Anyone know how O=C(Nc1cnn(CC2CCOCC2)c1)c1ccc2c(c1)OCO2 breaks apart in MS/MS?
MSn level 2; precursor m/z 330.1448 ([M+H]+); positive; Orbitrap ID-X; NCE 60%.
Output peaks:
# S [> 30 %]
149.023 [C8H5O3+]	99.080 [C6H11O+]	81.069 [C6H9+]	69.069 [C5H9+]
# M [5–30 %]
79.054 [C6H7+]	57.033 [C3H5O+]	43.018 [C2H3O+]	41.038 [C3H5+]
